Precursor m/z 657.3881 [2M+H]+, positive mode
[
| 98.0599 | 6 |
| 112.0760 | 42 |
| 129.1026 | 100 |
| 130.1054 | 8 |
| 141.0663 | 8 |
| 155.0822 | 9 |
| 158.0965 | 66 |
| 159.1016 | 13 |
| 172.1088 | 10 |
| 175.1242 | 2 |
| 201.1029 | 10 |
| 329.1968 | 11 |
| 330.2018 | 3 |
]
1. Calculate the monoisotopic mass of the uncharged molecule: 328.1899
2. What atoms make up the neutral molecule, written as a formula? C18H24N4O2
3. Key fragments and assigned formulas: 158.0965 C11H12N+; 129.1026 C6H13N2O+; 112.0760 C6H10NO+
4. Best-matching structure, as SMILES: Cc1cccc2c(CCNC(=O)NC3CCC(=O)N(C)C3)c[nH]c12
5. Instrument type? Bruker timsTOF Pro 2
6. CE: 60 eV
7. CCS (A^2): 244.3
